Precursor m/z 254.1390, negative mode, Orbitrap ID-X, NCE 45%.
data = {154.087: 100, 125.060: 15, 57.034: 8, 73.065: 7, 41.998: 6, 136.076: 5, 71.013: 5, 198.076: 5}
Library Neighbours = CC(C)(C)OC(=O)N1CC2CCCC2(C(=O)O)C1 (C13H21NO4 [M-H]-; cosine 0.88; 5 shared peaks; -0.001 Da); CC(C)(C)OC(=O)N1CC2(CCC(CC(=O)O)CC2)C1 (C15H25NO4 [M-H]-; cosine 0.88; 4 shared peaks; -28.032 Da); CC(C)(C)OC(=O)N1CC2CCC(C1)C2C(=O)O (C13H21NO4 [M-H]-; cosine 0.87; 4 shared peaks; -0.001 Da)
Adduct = [M-H]-
Formula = C13H21NO4
Precursor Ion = C13H20NO4-
Fragments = 198.076 C9H12NO4-; 154.087 C8H12NO2-; 136.076 C8H10NO-; 125.060 C7H9O2-; 73.065 C4H9O-; 71.013 C3H3O2-; 57.034 C3H5O-; 41.998 CNO-
Groups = carboxylic acid, carbamate
Smiles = CC(C)(C)OC(=O)N1CC(C2CC(C(=O)O)C2)C1
